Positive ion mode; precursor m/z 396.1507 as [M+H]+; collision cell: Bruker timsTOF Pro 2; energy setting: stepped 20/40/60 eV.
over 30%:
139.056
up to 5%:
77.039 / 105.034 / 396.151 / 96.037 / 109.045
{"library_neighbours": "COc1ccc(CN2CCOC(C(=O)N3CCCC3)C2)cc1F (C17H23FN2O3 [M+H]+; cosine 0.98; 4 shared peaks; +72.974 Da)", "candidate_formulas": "C17H22FN5O3S (+1.7 ppm), C10H27Cl2N7O5 (-4.2 ppm), C14H23ClF5N3O2 (+8.9 ppm); 126 CHNOPSFCl formulas within 10 ppm", "formula": "C17H22FN5O3S", "precursor_ion": "C17H23FN5O3S+", "diagnostic_ions": "77.039 = phenyl", "smiles": "c1(CN(C)C(=O)CSc2nnnn2CC2CCCO2)ccc(OC)c(F)c1"}
